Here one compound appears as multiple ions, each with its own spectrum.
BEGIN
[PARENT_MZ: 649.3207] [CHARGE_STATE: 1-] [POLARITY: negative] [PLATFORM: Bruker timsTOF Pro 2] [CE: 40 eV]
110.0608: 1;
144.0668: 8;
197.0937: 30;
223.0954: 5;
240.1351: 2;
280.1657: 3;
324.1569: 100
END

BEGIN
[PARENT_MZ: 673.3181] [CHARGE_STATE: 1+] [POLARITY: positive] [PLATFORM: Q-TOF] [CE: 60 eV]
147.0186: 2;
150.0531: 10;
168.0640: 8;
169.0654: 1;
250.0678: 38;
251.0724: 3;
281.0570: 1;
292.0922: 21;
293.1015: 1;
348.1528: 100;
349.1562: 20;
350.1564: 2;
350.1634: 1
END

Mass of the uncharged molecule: 325.1640 from 649.3207 as [2M-H]-, 325.1644 from 673.3181 as [2M+Na]+.
What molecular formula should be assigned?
C15H23N3O5
Write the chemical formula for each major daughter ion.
from the [2M+Na]+ precursor, 348.1528 C15H23N3NaO5+, 292.0922 C13H14N3O5+, 168.0640 C6H11NNaO3+, 150.0531 C6H9NNaO2+
Give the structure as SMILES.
CC(C)(C)c1noc(CCC(=O)N2CCOC(CC(=O)O)C2)n1
